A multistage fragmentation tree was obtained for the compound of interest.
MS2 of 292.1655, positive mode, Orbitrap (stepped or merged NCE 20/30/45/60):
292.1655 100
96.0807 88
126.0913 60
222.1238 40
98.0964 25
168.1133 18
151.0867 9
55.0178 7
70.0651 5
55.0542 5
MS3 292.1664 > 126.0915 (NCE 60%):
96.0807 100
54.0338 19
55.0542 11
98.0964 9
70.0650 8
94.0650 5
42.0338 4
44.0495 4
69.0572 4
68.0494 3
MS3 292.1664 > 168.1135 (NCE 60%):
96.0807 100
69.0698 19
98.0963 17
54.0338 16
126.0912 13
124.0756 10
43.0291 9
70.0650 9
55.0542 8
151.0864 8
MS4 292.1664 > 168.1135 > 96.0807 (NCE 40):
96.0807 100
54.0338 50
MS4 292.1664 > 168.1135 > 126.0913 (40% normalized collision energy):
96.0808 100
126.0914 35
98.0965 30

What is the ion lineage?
C15H22N3O3+ -(C8H10N2O2)-> C7H12NO+
C15H22N3O3+ -(C7H8O2)-> C8H14N3O+ -(C2H4N2O)-> C6H10N+
C15H22N3O3+ -(C7H8O2)-> C8H14N3O+ -(CH2N2)-> C7H12NO+
adduct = [M+H]+
formula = C15H21N3O3
smiles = C1CC2COC(c3noc(C4CC45CCOC5)n3)CN2C1
